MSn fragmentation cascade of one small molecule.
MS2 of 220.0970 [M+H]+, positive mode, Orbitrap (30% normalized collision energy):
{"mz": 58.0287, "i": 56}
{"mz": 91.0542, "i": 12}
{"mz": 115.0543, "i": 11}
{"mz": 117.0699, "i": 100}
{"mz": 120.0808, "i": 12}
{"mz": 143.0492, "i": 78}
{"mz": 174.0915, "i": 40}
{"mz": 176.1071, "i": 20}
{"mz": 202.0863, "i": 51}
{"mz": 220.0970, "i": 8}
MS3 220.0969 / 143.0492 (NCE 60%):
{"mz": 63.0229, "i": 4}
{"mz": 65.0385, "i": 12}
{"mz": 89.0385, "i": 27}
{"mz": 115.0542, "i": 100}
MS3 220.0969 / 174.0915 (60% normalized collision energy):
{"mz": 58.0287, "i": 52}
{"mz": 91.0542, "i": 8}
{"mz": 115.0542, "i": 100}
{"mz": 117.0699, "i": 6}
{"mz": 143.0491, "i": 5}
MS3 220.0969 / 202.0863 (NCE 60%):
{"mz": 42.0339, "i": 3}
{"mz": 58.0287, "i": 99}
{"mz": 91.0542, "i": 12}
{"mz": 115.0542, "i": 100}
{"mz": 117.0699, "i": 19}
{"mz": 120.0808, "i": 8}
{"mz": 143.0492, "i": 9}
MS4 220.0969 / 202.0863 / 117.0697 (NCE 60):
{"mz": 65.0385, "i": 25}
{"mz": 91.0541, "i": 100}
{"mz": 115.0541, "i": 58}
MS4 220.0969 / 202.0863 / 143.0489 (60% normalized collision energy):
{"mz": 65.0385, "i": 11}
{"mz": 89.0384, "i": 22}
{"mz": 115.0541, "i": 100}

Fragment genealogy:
C12H14NO3+, minus C2H7NO2 gives C10H7O+
C12H14NO3+, minus CH2O2 gives C11H12NO+
C12H14NO3+, minus H2O gives C12H12NO2+, minus C3H3NO2 gives C9H9+
C12H14NO3+, minus H2O gives C12H12NO2+, minus C2H5NO gives C10H7O+
Formula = C12H13NO3
Smiles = c1(C2C(C(=O)O)CC(=O)N2C)ccccc1
